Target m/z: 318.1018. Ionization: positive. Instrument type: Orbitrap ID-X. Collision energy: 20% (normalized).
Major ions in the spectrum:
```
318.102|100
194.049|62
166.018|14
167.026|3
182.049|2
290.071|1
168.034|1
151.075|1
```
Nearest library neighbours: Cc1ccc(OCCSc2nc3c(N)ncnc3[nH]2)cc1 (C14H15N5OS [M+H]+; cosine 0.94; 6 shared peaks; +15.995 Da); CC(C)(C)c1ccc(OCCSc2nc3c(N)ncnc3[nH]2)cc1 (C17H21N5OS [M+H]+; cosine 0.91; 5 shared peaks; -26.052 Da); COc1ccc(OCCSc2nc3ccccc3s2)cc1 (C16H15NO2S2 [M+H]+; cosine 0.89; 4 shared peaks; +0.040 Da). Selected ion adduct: [M+H]+. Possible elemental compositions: C14H15N5O2S (-0.4 ppm), C15H21Cl2NO2 (-1.3 ppm), C11H16FN5O3S (-4.0 ppm); 28 CHNOPSFCl formulas within 5 ppm. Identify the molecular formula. C14H15N5O2S. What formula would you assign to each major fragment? 194.049 C7H8N5S+; 166.018 C5H4N5S+. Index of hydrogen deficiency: 10. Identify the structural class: Organoheterocyclic compounds > Imidazopyrimidines. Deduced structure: c1ccc(OC)c(OCCSc2nc3ncnc(N)c3[nH]2)c1.
